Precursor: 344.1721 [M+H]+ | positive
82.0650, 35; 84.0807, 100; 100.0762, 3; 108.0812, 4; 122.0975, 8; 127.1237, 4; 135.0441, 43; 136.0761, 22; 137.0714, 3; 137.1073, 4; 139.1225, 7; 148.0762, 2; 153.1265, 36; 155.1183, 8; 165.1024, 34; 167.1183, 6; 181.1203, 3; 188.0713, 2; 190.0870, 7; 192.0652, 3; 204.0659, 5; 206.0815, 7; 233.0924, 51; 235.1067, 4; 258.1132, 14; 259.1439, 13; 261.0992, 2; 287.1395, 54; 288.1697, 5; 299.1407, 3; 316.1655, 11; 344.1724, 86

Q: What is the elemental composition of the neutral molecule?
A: C17H21N5O3
Q: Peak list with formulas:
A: 136.0761 C8H10NO+, 135.0441 C8H7O2+, 108.0812 C7H10N+, 84.0807 C5H10N+, 82.0650 C5H8N+
Q: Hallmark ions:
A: 84.0807 = tetrahydropyridinium (piperidine type)
Q: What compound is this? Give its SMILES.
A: Cc1c(C(=O)NCc2cccc3c2OCO3)nnn1C1CCNCC1
Q: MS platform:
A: Bruker timsTOF Pro 2
Q: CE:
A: 20 eV
Q: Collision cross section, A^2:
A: 196.2
